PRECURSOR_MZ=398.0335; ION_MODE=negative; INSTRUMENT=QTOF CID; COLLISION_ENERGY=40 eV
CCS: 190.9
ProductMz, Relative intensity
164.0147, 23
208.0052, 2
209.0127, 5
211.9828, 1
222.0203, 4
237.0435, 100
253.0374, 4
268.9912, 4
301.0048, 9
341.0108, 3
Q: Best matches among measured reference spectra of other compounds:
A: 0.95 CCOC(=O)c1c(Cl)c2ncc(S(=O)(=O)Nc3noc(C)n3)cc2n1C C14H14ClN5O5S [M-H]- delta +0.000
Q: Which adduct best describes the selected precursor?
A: [M-H]-
Q: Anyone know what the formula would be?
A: C14H14ClN5O5S
Q: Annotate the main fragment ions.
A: 301.0048 C11H10ClN2O4S-, 237.0435 C11H10ClN2O2-, 209.0127 C9H6ClN2O2-
Q: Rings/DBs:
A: 10
Q: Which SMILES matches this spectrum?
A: CCOC(=O)c1c(Cl)c2ncc(S(=O)(=O)Nc3nonc3C)cc2n1C
Q: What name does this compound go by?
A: ethyl 3-chloro-1-methyl-6-[(4-methyl-1,2,5-oxadiazol-3-yl)sulfamoyl]-1H-pyrrolo[3,2-b]pyridine-2-carboxylate
